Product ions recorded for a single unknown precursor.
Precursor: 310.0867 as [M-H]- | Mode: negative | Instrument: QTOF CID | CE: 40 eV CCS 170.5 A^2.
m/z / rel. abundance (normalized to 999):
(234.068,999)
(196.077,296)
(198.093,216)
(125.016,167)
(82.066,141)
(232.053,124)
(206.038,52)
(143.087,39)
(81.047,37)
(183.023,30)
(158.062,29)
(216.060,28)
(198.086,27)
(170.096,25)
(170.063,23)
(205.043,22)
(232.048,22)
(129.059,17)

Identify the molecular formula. C15H18ClNO4. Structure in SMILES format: COCC1(C(=O)O)CCCN1C(=O)c1ccc(C)c(Cl)c1. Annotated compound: 1-(3-chloro-4-methylbenzoyl)-2-(methoxymethyl)pyrrolidine-2-carboxylic acid.
